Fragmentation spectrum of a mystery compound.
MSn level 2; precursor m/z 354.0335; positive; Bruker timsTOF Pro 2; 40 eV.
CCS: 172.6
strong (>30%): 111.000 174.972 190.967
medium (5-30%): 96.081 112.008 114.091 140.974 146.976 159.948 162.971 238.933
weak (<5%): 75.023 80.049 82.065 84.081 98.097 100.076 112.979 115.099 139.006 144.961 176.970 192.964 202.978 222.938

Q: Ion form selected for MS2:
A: [M+H]+
Q: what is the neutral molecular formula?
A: C13H17Cl2NO4S
Q: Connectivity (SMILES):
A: COc1cc(Cl)c(S(=O)(=O)N2CC(C)C(CO)C2)cc1Cl
Q: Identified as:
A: [(3S,4S)-1-(2,5-dichloro-4-methoxybenzenesulfonyl)-4-methylpyrrolidin-3-yl]methanol
